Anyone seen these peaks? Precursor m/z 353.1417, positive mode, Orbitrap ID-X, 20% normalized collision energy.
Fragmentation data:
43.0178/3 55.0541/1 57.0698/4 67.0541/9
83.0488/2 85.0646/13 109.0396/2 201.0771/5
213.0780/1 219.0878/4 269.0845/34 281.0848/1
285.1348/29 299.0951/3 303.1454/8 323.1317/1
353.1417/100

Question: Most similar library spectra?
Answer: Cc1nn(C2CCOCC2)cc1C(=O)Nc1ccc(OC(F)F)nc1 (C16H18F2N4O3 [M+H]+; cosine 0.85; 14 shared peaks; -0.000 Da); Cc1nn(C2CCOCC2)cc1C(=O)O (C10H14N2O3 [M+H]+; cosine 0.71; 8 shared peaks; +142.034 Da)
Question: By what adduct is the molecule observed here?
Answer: [M+H]+
Question: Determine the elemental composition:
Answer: C16H18F2N4O3
Question: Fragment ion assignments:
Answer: 303.1454 C15H19N4O3+, 285.1348 C15H17N4O2+, 269.0845 C11H11F2N4O2+, 219.0878 C10H11N4O2+, 201.0771 C10H9N4O+, 85.0646 C5H9O+, 67.0541 C5H7+, 57.0698 C4H9+
Question: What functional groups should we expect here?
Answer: amide, pyridine, pyrazole
Question: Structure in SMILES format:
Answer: Cc1c(C(=O)Nc2ccc(OC(F)F)nc2)cnn1C1CCOCC1
Question: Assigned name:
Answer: N-[6-(difluoromethoxy)pyridin-3-yl]-5-methyl-1-(oxan-4-yl)-1H-pyrazole-4-carboxamide
